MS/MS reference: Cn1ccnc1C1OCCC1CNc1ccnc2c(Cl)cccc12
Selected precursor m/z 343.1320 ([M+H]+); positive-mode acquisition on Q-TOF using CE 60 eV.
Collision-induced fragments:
strong (>30%): 155.0608 [C10H7N2+] 156.0682 [C10H8N2+] 191.0376 [C10H8ClN2+]
medium (5-30%): 122.0844 [C7H10N2+] 128.0497 [C9H6N+] 129.0576 [C9H7N+] 134.0840 [C8H10N2+] 135.0922 [C8H11N2+] 163.0174 190.0297 192.0335
Ion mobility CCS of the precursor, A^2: 176.9
